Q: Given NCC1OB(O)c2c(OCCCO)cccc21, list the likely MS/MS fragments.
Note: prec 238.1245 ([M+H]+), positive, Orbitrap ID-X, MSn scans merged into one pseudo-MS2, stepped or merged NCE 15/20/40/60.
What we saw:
91.054 80; 117.051 47; 117.057 25; 118.065 39; 132.062 31; 135.061 65; 144.062 62; 145.069 36; 146.077 101; 161.064 51; 162.072 145; 169.070 27; 172.057 38; 172.068 27; 173.065 24; 174.072 438; 192.083 28; 194.118 80; 202.104 999; 220.114 63.
